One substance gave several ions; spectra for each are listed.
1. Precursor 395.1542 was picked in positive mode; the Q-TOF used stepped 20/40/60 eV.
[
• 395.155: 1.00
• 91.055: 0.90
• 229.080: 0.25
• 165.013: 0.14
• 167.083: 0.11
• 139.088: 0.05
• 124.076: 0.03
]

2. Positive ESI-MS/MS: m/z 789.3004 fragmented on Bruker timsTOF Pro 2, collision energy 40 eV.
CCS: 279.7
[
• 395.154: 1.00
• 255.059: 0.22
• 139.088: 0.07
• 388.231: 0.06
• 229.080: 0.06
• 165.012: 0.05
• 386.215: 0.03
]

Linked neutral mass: 394.1469 from 395.1542 as [M+H]+, 394.1466 from 789.3004 as [2M+H]+
1. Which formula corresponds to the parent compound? C21H22N4O2S
2. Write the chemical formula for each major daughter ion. from the [2M+H]+ precursor, 395.154 C21H23N4O2S+; 255.059 C14H11N2OS+; 229.080 C13H13N2S+; 165.012 C7H5N2OS+; 139.088 C7H11N2O+
3. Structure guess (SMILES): Cc1nn(Cc2ccccc2)c2sc(C(=O)N3CCCC4C(=O)NCC43)cc12
4. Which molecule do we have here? 1-{1-benzyl-3-methyl-1H-thieno[2,3-c]pyrazole-5-carbonyl}-octahydro-1H-pyrrolo[3,4-b]pyridin-5-one
